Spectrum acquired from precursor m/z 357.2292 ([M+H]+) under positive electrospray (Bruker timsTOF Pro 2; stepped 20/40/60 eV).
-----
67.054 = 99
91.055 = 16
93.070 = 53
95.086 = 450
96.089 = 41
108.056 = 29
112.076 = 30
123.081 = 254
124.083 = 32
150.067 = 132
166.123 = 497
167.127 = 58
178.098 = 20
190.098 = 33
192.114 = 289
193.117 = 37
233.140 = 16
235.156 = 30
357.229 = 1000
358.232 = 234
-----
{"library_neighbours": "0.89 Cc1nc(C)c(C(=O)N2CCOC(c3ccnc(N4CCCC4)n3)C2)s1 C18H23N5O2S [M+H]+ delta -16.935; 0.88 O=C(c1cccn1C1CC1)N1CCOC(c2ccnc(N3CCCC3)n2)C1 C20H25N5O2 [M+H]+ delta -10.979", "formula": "C20H28N4O2", "fragments": "192.114 C10H14N3O+, 166.123 C10H16NO+, 95.086 C7H11+", "smiles": "c1cc(C2CN(C(=O)C3=CCCCCC3)CCO2)nc(N2CCCC2)n1", "name": "4-(cyclohept-1-ene-1-carbonyl)-2-[2-(pyrrolidin-1-yl)pyrimidin-4-yl]morpholine"}
